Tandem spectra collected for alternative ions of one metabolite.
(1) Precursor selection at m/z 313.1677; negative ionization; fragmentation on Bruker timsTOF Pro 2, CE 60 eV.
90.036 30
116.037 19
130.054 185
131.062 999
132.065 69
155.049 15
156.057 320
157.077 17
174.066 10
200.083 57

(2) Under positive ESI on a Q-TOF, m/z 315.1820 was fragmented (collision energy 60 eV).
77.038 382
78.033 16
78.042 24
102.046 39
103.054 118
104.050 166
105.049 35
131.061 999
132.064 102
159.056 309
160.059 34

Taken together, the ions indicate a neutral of 314.1750 from 313.1677 as [M-H]-, 314.1747 from 315.1820 as [M+H]+.
Best-fit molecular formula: C17H22N4O2. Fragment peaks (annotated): from the [M-H]- precursor, 200.083 C11H10N3O-; 156.057 C9H6N3-; 131.062 C8H7N2-; 130.054 C8H6N2-. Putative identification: 4-methyl-N-[1-(2-methylpropanoyl)pyrrolidin-3-yl]-1H-indazole-5-carboxamide. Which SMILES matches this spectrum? n1cc2c(C)c(C(=O)NC3CCN(C(=O)C(C)C)C3)ccc2[nH]1.
